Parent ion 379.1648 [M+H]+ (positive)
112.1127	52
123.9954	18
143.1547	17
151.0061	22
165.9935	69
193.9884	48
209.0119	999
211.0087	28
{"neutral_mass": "378.1571", "formula": "C17H23ClN6O2", "smiles": "COc1cc(-n2cnnn2)c(Cl)cc1C(=O)N(C)CC1CCCN(C)C1", "instrument": "Bruker timsTOF Pro 2", "collision_energy": "40 eV", "ccs": "194.6"}
